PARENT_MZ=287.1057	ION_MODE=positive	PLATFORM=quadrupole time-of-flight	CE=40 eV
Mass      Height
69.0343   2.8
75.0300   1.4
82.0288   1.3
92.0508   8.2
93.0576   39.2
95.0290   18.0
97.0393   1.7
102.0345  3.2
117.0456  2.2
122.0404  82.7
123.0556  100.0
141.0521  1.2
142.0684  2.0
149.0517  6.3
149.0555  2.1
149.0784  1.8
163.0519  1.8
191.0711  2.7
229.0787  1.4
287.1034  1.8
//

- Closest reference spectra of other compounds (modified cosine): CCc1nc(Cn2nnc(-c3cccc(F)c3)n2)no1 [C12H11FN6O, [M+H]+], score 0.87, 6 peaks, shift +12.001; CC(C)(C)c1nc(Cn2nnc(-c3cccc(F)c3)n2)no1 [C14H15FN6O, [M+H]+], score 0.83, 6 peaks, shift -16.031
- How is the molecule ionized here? [M+H]+
- Molecular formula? C13H11FN6O
- Elemental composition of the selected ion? C13H12FN6O+
- Identify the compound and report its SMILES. Fc1cccc(-c2nnn(Cc3noc(C4CC4)n3)n2)c1
- Proposed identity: 2-[(5-cyclopropyl-1,2,4-oxadiazol-3-yl)methyl]-5-(3-fluorophenyl)-2H-1,2,3,4-tetrazole
